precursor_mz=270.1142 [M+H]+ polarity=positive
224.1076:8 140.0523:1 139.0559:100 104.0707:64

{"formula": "C13H16FNO4", "smiles": "CCC(NC(=O)Cc1ccc(OC)c(F)c1)C(=O)O", "instrument": "Bruker timsTOF Pro 2", "collision_energy": "20 eV", "ccs": "161.3"}
